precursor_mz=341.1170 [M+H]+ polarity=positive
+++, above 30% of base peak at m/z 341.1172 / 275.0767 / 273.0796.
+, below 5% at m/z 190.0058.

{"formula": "C18H17ClN4O", "fragments": "273.0796 C15H14ClN2O+, 190.0058 C10H5ClNO+", "name": "7-chloro-4-{2-[(1H-pyrazol-1-yl)methyl]pyrrolidine-1-carbonyl}quinoline", "smiles": "O=C(c1ccnc2cc(Cl)ccc12)N1CCCC1Cn1cccn1", "instrument": "Bruker timsTOF Pro 2", "collision_energy": "20 eV", "ccs": "182.0"}
